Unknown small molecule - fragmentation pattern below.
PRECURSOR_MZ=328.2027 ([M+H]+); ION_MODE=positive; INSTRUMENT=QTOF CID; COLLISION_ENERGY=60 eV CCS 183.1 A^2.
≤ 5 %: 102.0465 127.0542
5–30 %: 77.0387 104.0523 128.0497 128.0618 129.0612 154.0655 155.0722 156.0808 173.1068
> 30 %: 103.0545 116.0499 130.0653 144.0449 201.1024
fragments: 144.0449 C9H6NO+; 130.0653 C9H8N+; 116.0499 C8H6N+
diagnostic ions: 77.0387 = phenyl
formula: C19H25N3O2
rdbe: 9
groups: amide, primary amine, benzene ring, indole, morpholine
smiles: NCCCn1ccc2cc(C(=O)N3CCOCC34CCC4)ccc21
